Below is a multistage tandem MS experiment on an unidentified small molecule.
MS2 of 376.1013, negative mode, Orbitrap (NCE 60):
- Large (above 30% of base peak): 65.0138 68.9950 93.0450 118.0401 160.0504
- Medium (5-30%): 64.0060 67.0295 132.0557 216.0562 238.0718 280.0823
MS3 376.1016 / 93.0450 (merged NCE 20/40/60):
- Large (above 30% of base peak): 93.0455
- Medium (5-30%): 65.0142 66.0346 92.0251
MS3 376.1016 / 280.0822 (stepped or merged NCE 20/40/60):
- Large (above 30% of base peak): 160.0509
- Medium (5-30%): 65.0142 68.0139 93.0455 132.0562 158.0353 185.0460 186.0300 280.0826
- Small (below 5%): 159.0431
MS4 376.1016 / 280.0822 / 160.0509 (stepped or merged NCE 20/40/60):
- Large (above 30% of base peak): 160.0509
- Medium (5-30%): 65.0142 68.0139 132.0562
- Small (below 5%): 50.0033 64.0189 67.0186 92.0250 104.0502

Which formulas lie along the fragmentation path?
C17H13F3N5O2-, minus C12H8F3N3O2 gives C5H5N2-
C17H13F3N5O2-, minus C5H4O2 gives C12H9F3N5-, minus C4H2N5 gives C8H7F3-
{"adduct": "[M-H]-", "formula": "C17H14F3N5O2", "smiles": "O=C(Nc1cccnc1)c1cnn2c1NC(c1ccco1)CC2C(F)(F)F"}
